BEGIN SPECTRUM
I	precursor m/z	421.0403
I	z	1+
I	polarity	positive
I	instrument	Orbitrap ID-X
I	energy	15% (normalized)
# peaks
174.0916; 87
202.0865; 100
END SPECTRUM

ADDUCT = [M+H]+
NEUTRAL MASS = 420.0335
FORMULA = C18H17IN2O2
FRAGMENTS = 202.0865 C12H12NO2+; 174.0916 C11H12NO+
SMILES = c1ccc(C2CC(=O)N(CC(=O)Nc3ccccc3I)C2)cc1
